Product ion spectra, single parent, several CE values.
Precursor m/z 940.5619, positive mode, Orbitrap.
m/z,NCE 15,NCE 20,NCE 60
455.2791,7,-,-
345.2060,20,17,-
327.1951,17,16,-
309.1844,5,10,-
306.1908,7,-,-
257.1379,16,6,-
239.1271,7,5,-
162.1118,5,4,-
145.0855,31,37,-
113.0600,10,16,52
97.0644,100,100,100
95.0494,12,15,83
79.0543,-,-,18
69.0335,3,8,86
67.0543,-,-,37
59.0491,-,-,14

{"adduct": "[M+NH4]+", "formula": "C49H78O16", "class": "Lipids and lipid-like molecules > Steroids and steroid derivatives", "np_class": "Terpenoids / Steroids / Pregnane steroids", "smiles": "CC(=O)C1(O)CCC2(O)C3(O)CC=C4CC(OC5CC(OC)C(OC6CC(OC)C(OC7CC(OC)C(O)C(C)O7)C(C)O6)C(C)O5)CCC4(C)C3CC(OC(=O)C=C(C)C(C)C)C12C", "name": "Qingyangshengenin B", "reported_from": "Cynanchum caudatum, Cynanchum boudieri, Cynanchum auriculatum"}
